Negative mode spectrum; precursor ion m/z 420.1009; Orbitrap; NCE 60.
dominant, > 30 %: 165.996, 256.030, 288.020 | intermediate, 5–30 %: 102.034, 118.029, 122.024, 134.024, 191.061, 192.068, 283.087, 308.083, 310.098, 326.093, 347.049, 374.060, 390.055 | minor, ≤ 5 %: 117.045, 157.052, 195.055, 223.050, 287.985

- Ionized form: [M-H]-
- Molecular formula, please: C22H19N3O4S
- Assigned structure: CCOc1ccccc1NC(=O)c1cccc(NS(=O)(=O)c2ccc(C#N)cc2)c1
